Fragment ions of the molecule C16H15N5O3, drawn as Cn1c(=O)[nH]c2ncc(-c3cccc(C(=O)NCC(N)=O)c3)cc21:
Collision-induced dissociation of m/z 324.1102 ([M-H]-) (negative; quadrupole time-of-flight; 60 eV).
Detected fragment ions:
208.052,42 "C12H6N3O-"
222.068,45 "C13H8N3O-"
223.076,100
234.055,17
249.078,19 "C14H9N4O-"
264.066,18
265.073,13 "C14H9N4O2-"
279.089,16 "C15H11N4O2-"
